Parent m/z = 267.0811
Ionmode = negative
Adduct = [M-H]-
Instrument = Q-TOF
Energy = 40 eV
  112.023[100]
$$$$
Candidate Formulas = C12H16N2O3S (+0.8 ppm), C10H18FO5P (+2.9 ppm), C14H17ClO3 (+6.5 ppm), C8H16N2O8 (-8.5 ppm); 30 CHNOPSFCl formulas within 10 ppm
Formula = C12H16N2O3S
Precursor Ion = C12H15N2O3S-
Smiles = C1CC(C(=O)O)CN(C(=O)c2cnc(CC)s2)C1
Name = 1-(2-ethyl-1,3-thiazole-5-carbonyl)piperidine-3-carboxylic acid
